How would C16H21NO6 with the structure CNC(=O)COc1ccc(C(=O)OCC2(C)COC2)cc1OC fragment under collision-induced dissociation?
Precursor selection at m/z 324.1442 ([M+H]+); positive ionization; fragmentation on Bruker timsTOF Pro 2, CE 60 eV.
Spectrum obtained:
m/z = 65.0387 rel = 6 assignment = C5H5+
m/z = 77.0384 rel = 16 assignment = C6H5+
m/z = 93.0336 rel = 9 assignment = C6H5O+
m/z = 108.0210 rel = 31
m/z = 123.0445 rel = 64 assignment = C7H7O2+
m/z = 151.0395 rel = 100 assignment = C8H7O3+
m/z = 165.0188 rel = 9 assignment = C8H5O4+
m/z = 166.0262 rel = 8 assignment = C8H6O4+
CCS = 181.8
